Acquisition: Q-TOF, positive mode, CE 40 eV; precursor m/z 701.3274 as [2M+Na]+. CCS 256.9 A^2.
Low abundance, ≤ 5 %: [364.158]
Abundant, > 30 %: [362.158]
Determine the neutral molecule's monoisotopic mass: 339.1695. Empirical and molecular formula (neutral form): C18H21N5O2. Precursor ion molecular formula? C36H42N10NaO4+.
